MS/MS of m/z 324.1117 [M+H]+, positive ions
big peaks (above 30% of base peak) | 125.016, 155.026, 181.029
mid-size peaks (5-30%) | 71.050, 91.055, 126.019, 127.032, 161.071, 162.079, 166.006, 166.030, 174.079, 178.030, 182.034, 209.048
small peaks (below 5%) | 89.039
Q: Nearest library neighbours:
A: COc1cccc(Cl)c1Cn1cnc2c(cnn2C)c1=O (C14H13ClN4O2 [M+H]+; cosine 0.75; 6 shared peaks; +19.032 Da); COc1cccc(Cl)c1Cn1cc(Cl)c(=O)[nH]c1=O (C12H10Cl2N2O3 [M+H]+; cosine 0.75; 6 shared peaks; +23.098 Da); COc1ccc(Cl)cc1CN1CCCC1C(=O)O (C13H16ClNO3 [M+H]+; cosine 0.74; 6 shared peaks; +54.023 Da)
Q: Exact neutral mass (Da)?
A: 323.1037
Q: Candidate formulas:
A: C14H10FN9 (+0.3 ppm), C12H21NO7S (+1.7 ppm), C15H18ClN3O3 (+2.3 ppm), C10H18ClF4N3O2 (+6.4 ppm), C12H18FNO8 (+8.6 ppm); 56 CHNOPSFCl formulas within 10 ppm
Q: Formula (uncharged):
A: C15H18ClN3O3
Q: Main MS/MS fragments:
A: 209.048 C10H10ClN2O+, 161.071 C9H9N2O+, 155.026 C8H8ClO+, 127.032 C7H8Cl+, 125.016 C7H6Cl+, 91.055 C7H7+, 89.039 C7H5+, 71.050 C4H7O+
Q: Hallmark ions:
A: 125.016 = chlorobenzyl; 91.055 = benzyl/tropylium
Q: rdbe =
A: 8
Q: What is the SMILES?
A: c1(Cc2cc(Cl)ccc2OC)noc(C2OCCC2CN)n1
Q: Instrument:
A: Bruker timsTOF Pro 2
Q: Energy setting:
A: 40 eV
Q: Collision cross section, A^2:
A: 171.8
